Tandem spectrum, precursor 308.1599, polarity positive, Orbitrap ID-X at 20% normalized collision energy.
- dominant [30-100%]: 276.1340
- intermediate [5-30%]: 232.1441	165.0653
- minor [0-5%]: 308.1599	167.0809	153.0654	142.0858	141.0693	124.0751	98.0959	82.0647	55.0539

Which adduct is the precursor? [M+H]+
Proposed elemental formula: C15H21N3O4
Structure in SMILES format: C1CC(CNC(=O)c2cc(C3CC3)on2)CCN1C(=O)OC
